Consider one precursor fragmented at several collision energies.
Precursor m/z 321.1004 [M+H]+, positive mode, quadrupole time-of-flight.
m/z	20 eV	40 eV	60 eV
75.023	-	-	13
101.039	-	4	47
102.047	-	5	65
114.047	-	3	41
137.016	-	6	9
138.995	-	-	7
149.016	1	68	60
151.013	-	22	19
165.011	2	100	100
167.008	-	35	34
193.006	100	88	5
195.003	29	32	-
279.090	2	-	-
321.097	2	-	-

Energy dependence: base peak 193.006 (C10H6ClO2+) at low CE -> 165.011 (C9H6ClO+) at high CE.
FRAGMENTS	193.006 C10H6ClO2+, 165.011 C9H6ClO+, 149.016 C9H6Cl+, 114.047 C9H6+, 102.047 C8H6+, 101.039 C8H5+, 75.023 C6H3+
FORMULA	C16H17ClN2O3
SMILES	CC(=O)N1CCN(C(=O)C2=Cc3cc(Cl)ccc3OC2)CC1
